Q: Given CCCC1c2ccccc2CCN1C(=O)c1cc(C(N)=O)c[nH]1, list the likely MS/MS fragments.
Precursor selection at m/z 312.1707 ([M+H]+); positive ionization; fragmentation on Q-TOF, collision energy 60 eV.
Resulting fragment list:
over 30%: 117.0709 115.0552 91.0553
5 to 30%: 137.0353 129.0709 120.0087 105.0710 94.0297
